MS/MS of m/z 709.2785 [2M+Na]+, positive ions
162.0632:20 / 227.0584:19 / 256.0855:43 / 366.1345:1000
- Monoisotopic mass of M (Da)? 343.1445
- what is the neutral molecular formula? C17H18FN5O2
- Fragment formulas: 256.0855 C12H12FN3NaO+
- Structural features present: nitrile; urea; benzene ring; aryl fluoride
- Putative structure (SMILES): N#CCCCNC(=O)N1CC(C)(c2nnc(-c3ccccc3F)o2)C1
- Instrument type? Bruker timsTOF Pro 2
- Which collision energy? 20/40/60 eV combined
- CCS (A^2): 251.3
